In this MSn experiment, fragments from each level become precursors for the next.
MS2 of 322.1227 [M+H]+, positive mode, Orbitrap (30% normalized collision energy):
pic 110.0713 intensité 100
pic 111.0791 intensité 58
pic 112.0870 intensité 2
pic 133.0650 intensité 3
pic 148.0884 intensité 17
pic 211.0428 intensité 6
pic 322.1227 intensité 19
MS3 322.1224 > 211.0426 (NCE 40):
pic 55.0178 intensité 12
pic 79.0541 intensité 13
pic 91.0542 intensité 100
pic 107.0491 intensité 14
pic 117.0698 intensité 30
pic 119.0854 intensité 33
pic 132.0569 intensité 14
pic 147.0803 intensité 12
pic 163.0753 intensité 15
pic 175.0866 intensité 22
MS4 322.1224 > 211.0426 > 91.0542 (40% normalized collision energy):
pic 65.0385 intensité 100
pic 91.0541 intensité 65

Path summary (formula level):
C15H20N3O3S+ -(C5H9N3)-> C10H11O3S+ -(C3H4O3S)-> C7H7+
Neutral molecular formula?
C15H19N3O3S
Top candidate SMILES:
C1c2cc(S(=O)(=O)N(C)c3ccn(C)n3)ccc2OC1(C)C
